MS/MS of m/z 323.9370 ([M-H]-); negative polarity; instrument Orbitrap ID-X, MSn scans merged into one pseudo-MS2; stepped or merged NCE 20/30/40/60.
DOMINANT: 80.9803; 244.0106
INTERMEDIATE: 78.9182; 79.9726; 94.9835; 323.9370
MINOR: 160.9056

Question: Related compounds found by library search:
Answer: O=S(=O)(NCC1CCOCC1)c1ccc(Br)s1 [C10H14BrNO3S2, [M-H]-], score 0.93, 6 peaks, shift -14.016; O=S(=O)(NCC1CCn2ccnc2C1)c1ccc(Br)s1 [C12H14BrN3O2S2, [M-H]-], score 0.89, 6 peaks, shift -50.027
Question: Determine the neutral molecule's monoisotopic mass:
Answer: 324.9442
Question: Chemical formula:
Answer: C9H12BrNO3S2
Question: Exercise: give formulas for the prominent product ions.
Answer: 244.0106 C9H10NO3S2-, 80.9803 C4HS-, 79.9726 C4S-, 78.9182 Br-
Question: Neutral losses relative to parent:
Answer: BrH (hydrogen bromide) to 244.0106
Question: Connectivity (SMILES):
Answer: c1cc(S(=O)(=O)NCC2CCCO2)sc1Br
